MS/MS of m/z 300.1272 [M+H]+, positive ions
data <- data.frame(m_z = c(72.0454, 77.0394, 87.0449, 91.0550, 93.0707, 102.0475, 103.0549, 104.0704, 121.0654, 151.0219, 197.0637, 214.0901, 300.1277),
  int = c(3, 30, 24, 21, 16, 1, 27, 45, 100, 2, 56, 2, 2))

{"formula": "C14H21NO4S", "fragments": "197.0637 C10H13O2S+; 104.0704 C4H10NO2+; 77.0394 C6H5+", "diagnostic_ions": "91.0550 = benzyl/tropylium; 77.0394 = phenyl", "smiles": "CCS(=O)(=O)c1ccc(C(C)NC(=O)CCOC)cc1", "instrument": "Bruker timsTOF Pro 2", "collision_energy": "stepped 20/40/60 eV", "ccs": "178.7"}
